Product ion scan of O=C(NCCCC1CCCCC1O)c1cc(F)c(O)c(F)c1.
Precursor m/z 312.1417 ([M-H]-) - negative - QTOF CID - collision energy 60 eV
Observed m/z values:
"Peak m/z","I(rel)","Annotation"
"184.0213","141","C8H4F2NO2-"
"156.0021","34",""
"154.0108","179","C7H2F2NO-"
"129.0159","999","C6H3F2O-"
"128.0082","423","C6H2F2O-"
"109.0088","109",""
"100.0124","41","C5H2F2-"
"89.0027","146","C6HO-"
"80.0062","20","C5HF-"
CCS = 178.3
